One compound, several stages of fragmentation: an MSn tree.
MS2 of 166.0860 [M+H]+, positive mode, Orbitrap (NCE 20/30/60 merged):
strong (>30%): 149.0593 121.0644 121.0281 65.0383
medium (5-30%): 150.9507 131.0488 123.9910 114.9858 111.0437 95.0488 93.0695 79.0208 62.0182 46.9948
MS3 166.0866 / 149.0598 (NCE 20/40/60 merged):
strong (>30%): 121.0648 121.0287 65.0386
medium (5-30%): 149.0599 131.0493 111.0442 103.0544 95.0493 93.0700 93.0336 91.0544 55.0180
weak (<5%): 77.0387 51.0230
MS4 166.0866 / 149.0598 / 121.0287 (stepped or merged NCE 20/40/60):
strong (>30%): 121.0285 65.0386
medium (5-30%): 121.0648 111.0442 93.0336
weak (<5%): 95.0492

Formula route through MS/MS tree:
C9H12NO2+, minus H3N gives C9H9O2+, minus C2H4 gives C7H5O2+
FORMULA: C9H11NO2
NAME: 2-ETHOXYBENZAMIDE
SMILES: CCOc1ccccc1C(N)=O
